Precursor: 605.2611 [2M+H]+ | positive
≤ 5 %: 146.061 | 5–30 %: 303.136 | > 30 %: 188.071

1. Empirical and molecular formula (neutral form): C16H18N2O4
2. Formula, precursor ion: C32H37N4O8+
3. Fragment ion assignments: 188.071 C11H10NO2+
4. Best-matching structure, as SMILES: CC(=O)N1CCc2cc(C(=O)N(CC(=O)O)C3CC3)ccc21
5. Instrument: Bruker timsTOF Pro 2
6. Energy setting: 40 eV
7. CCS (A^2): 227.0
